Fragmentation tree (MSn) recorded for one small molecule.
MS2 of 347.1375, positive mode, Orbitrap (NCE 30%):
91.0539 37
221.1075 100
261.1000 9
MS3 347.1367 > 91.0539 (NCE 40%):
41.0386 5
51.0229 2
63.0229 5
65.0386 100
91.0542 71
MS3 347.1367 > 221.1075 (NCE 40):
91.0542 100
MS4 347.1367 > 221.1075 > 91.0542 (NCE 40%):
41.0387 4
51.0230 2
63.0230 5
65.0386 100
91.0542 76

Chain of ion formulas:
C19H20N2NaO3+ -(C12H13N2NaO3)-> C7H7+
C19H20N2NaO3+ -(C4H7NaO3)-> C15H13N2+ -(C8H6N2)-> C7H7+
adduct: [M+Na]+
formula: C19H20N2O3
name: Bindarit
smiles: CC(C)(OCc1nn(Cc2ccccc2)c2ccccc12)C(=O)O
